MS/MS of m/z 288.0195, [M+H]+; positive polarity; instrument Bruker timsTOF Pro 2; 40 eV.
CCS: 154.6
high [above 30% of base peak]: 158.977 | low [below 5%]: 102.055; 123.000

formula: C12H11Cl2NO3
precursor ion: C12H12Cl2NO3+
fragments: 158.977 C7H5Cl2+
smiles: O=C(Cc1c(Cl)cccc1Cl)NC1(C(=O)O)CC1
